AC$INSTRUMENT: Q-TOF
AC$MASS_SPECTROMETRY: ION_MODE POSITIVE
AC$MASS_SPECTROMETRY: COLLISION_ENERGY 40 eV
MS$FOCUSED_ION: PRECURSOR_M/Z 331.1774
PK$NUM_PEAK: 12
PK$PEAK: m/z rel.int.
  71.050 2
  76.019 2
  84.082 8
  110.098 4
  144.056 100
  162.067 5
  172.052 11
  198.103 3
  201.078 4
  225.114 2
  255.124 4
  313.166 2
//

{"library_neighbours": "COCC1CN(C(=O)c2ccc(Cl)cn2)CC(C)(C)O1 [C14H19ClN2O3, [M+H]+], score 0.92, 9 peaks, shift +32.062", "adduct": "[M+H]+", "neutral_mass": "330.1692", "candidate_formulas": "C17H22N4O3 (+2.8 ppm), C17H22F4N2 (-5.4 ppm), C12H23ClN8O (+5.4 ppm); 37 CHNOPSFCl formulas within 10 ppm", "formula": "C17H22N4O3", "fragments": "172.052 C9H6N3O+; 144.056 C8H6N3+; 84.082 C5H10N+", "smiles": "COCC1CN(C(=O)c2cc(-n3cccn3)ccn2)CC(C)(C)O1", "name": "6-(methoxymethyl)-2,2-dimethyl-4-[4-(1H-pyrazol-1-yl)pyridine-2-carbonyl]morpholine"}
